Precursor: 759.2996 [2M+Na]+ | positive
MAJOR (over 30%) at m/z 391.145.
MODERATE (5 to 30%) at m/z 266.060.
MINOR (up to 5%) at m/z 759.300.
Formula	C18H22F2N2O4
Instrument	Bruker timsTOF Pro 2
Collision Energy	stepped 20/40/60 eV
Ccs	264.5
